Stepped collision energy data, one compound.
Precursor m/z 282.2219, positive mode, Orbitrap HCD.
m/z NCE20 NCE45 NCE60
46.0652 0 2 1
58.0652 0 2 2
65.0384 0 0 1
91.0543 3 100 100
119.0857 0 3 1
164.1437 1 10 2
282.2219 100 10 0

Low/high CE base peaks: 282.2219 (C20H28N+) / 91.0543 (C7H7+).
adduct	[M+H]+
fragments	91.0543 C7H7+
formula	C20H27N
name	Alverine
smiles	CCN(CCCc1ccccc1)CCCc1ccccc1
